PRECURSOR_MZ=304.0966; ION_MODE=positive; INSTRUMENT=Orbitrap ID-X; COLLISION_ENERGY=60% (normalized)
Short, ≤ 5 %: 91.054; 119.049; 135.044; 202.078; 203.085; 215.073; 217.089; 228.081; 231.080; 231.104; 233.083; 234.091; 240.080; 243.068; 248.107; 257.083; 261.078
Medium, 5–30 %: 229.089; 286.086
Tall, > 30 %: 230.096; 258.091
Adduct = [M+H]+
Neutral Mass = 303.0895
Candidate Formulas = C19H13NO3 (-0.7 ppm), C14H14ClN5O (+2.1 ppm), C12H13N7OS (-3.0 ppm), C12H19ClN3O2P (-3.4 ppm); 28 CHNOPSFCl formulas within 5 ppm
Formula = C19H13NO3
Fragments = 258.091 C18H12NO+, 230.096 C17H12N+, 229.089 C17H11N+
Smiles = Cc1ccc2cc(-c3nc4ccccc4cc3C(=O)O)oc2c1
